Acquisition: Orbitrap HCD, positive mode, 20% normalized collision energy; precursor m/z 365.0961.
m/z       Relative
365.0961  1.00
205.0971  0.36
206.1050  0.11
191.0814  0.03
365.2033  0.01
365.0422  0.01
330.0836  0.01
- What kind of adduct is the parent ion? [M+H]+
- Which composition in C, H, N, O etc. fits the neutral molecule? C17H17FN2O4S
- How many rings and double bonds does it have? 10
- Which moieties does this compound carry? lactam, methoxy, aniline nitrogen, sulfonamide, benzene ring, aryl fluoride
- Structure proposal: COc1ccc(NS(=O)(=O)c2ccccc2F)cc1N1CCCC1=O
